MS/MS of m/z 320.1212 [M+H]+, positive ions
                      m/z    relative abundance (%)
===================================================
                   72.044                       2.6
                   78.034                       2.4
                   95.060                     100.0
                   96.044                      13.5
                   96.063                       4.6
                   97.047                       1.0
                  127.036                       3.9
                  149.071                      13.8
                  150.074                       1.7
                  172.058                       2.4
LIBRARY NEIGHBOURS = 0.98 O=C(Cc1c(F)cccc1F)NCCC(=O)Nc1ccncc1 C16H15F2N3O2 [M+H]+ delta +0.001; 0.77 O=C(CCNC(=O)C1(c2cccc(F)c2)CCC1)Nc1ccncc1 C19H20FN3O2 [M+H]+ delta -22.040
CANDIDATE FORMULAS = C16H15F2N3O2 (+2.2 ppm), C16H18FN3OS (-4.8 ppm), C11H13F4N7 (-9.2 ppm); 49 CHNOPSFCl formulas within 10 ppm
FORMULA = C16H15F2N3O2
SMILES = O=C(Cc1cccc(F)c1F)NCCC(=O)Nc1ccncc1
INSTRUMENT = Bruker timsTOF Pro 2
COLLISION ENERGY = 40 eV
CCS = 170.4
